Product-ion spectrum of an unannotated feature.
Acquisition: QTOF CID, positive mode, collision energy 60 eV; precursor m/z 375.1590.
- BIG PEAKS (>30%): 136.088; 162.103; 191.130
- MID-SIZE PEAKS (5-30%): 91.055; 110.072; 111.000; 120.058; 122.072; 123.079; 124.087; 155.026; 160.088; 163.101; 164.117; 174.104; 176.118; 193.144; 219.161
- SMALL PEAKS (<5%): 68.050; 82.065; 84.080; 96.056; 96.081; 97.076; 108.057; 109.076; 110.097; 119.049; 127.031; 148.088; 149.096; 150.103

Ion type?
[M+H]+
Empirical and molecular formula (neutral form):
C19H23ClN4O2
Functional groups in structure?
amide; benzene ring; piperidine; aryl chloride
Structure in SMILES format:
CC(Oc1ccccc1Cl)C(=O)N1CCCC(c2n[nH]c(C3CC3)n2)C1
